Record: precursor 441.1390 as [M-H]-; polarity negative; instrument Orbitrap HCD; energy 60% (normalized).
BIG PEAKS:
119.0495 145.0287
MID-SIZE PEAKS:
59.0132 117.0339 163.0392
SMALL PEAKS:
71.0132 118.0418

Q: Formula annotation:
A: C20H26O11
Q: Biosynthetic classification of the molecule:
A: Shikimates and Phenylpropanoids > Phenylpropanoids (C6-C3) > Cinnamic acids and derivatives
Q: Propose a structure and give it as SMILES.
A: CC(=O)OCC(COC1OC(CO)C(O)C(O)C1O)OC(=O)C=Cc1ccc(O)cc1
Q: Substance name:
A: Regaloside I
